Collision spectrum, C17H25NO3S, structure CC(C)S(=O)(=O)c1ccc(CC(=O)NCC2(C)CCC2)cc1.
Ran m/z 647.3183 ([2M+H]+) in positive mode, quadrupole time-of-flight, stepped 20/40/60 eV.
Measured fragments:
324.163 100 C17H26NO3S+
182.028 22 C8H8NO2S+
200.038 14 C8H10NO3S+
139.022 10 C7H7OS+
242.085 8 C11H16NO3S+
282.116 5 C14H20NO3S+
100.113 4 C6H14N+
83.085 2 C6H11+
Ion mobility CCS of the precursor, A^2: 261.1
